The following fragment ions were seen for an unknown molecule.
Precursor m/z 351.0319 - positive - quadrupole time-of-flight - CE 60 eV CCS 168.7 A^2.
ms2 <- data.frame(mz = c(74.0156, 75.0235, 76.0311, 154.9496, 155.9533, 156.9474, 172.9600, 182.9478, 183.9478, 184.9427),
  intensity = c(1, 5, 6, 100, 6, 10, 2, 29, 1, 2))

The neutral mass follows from [M+H]+ as 351.0319 - 1.0073 = 350.0246 Da.
Elemental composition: C13H14BrF3N2O, +1.3 ppm, RDBE 6.
Fragment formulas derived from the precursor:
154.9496 C6H4Br+, loss of C7H11F3N2O
76.0311 C6H4+, loss of C7H11BrF3N2O
75.0235 C6H3+, loss of C7H12BrF3N2O
Conclusion: 1-(3-bromobenzoyl)-6-(trifluoromethyl)piperidin-3-amine, C13H14BrF3N2O, NC1CCC(C(F)(F)F)N(C(=O)c2cccc(Br)c2)C1.
